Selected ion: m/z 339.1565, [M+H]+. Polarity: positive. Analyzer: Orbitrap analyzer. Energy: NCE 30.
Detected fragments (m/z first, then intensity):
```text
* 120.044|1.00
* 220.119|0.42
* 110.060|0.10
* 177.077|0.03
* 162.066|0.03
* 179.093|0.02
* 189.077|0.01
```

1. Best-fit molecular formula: C17H18N6O2
2. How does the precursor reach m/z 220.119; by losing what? C7H5NO
3. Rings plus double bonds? 12
4. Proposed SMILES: O=C(Cc1ccccn1)N1CCN(c2ncnc3onc(C)c23)CC1
